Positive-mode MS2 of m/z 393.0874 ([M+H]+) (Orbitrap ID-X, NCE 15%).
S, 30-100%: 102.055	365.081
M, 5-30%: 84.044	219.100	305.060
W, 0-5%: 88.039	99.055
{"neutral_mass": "392.0800", "formula": "C16H14ClFN6O3", "class": "Tetrazoles", "groups": "carboxylic acid, primary amine, benzene ring, pyridine, aryl fluoride, aryl chloride", "smiles": "NC(CC(=O)O)Cn1nnc(-c2ccc(Oc3ncc(Cl)cc3F)cc2)n1"}
